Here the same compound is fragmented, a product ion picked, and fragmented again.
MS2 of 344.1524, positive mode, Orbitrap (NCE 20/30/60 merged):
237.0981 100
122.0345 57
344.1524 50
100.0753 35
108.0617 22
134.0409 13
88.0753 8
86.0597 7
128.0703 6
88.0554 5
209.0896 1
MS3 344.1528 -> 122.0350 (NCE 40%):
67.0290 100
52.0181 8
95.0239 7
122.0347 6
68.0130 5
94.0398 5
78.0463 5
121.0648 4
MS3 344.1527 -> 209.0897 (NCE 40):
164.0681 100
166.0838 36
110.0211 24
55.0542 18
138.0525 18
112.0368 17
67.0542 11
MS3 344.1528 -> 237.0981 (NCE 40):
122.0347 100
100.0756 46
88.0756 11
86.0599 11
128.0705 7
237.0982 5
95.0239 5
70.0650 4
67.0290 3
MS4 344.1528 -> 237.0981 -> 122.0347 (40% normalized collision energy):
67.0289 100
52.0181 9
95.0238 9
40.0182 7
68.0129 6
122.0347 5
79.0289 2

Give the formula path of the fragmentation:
C14H20F2N5O3+ -(C9H16F2N2O2)-> C5H4N3O+
C14H20F2N5O3+ -(C4H7F2N)-> C10H13N4O3+ -(C5H9NO2)-> C5H4N3O+
State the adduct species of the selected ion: [M+H]+. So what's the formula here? C14H19F2N5O3. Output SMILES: O=C(Cn1cc(NC(=O)N2CCC(F)(F)C2)cn1)N1CCOCC1.
